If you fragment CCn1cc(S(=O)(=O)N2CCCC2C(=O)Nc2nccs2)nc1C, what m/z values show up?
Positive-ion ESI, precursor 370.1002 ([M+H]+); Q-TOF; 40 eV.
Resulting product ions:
	173.0387 (100)
	242.0964 (32) C10H16N3O2S+
	178.1349 (15)
	159.0596 (13)
	157.0439 (12) C6H9N2OS+
	191.0498 (10)
	115.0332 (8) C4H7N2S+
	109.0770 (7) C6H9N2+
